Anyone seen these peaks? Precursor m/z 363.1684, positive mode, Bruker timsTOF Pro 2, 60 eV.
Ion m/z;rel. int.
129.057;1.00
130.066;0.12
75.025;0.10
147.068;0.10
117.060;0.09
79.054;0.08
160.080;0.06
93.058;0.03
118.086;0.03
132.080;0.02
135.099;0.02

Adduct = [M+Na]+
Formula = C20H24N2O3
Fragments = 130.066 C9H8N+, 129.057 C9H7N+, 75.025 C6H3+
Smiles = CN1CCOC(C(=O)NCc2ccccc2COc2ccccc2)C1
